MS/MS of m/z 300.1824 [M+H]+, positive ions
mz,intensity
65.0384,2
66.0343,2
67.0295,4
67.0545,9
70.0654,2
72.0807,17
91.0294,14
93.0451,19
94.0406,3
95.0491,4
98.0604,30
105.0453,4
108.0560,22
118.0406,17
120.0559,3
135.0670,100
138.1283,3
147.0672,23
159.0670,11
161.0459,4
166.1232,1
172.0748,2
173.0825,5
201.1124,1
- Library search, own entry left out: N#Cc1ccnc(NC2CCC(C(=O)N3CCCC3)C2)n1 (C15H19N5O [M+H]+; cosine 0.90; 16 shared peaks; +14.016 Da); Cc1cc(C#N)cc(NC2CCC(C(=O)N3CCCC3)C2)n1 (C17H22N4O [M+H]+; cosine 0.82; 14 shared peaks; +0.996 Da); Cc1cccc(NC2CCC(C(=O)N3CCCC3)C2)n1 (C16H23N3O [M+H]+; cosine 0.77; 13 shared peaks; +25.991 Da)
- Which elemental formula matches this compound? C16H21N5O
- What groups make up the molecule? amide; nitrile; pyrrolidine; pyrimidine
- Give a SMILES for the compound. Cc1cc(C#N)nc(NC2CCC(C(=O)N3CCCC3)C2)n1
- Which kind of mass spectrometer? Bruker timsTOF Pro 2
- Collision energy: 60 eV
- Collision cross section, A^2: 171.2
